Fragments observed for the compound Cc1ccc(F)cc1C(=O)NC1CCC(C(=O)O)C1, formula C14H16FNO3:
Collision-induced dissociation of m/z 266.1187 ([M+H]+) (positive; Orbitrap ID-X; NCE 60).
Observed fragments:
[44.0129,33][CH2NO+] [67.0539,108][C5H7+] [83.0288,53] [109.0445,999][C7H6F+] [111.0601,38][C7H8F+] [125.0394,69][C7H6FO+] [127.0550,40] [137.0394,434][C8H6FO+]
